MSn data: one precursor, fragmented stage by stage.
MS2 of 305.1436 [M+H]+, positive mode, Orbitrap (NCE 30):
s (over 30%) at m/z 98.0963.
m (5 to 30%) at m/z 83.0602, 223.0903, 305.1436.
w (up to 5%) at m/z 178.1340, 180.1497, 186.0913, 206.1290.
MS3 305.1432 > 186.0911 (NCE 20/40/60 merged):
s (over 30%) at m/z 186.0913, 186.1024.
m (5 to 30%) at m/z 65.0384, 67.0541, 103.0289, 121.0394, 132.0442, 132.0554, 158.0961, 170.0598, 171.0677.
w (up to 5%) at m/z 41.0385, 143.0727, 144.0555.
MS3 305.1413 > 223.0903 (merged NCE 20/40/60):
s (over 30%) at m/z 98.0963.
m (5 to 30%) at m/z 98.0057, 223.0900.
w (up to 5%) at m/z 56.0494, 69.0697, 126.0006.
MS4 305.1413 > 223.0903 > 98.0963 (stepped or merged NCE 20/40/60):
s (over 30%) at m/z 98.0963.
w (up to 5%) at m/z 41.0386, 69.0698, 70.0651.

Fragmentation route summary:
C15H21N4OS+ -(C4H6N2)-> C11H15N2OS+ -(C5H3NOS)-> C6H12N+
Formula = C15H20N4OS
Smiles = s1cccc1NC(=O)N1CCC(Cn2ccnc2C)CC1
